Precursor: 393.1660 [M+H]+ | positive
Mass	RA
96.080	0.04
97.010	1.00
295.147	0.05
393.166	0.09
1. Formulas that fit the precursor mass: C20H28N2O2S2 (-1.3 ppm), C12H30ClFN6OS2 (-2.0 ppm), C20H20N6O3 (-2.5 ppm), C28H21FO (+2.8 ppm), C14H26Cl2N8O (-4.9 ppm); 66 CHNOPSFCl formulas within 5 ppm
2. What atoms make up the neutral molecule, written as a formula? C20H28N2O2S2
3. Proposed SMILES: c1cc(C(C)C)ccc1S(=O)(=O)NCC1CCN(Cc2cccs2)CC1
4. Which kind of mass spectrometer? Orbitrap ID-X
5. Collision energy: NCE 30
